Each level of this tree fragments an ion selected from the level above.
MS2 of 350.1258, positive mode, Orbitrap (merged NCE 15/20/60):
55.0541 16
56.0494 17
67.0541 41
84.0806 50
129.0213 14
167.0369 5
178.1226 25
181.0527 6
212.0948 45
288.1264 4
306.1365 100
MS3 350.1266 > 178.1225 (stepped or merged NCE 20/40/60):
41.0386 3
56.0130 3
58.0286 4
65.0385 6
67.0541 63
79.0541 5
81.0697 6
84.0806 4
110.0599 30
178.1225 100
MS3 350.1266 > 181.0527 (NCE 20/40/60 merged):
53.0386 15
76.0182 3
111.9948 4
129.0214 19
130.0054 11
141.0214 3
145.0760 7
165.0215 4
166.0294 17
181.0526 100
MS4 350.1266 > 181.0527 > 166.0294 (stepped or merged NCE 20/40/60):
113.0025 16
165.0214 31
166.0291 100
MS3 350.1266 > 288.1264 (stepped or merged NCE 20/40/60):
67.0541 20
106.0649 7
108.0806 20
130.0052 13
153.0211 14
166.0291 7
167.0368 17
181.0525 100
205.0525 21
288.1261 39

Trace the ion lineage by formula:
C17H21ClN3O3+ -(C6H5ClN2O2)-> C11H16NO+
C17H21ClN3O3+ -(C8H11NO3)-> C9H10ClN2+ -(CH3)-> C8H7ClN2+
C17H21ClN3O3+ -(CH2O3)-> C16H19ClN3+
Which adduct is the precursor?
[M+H]+
Which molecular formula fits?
C17H20ClN3O3
Which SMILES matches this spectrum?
c1(Cl)cccnc1NC1CCN(C(=O)C2(C(=O)O)CC=CC2)CC1
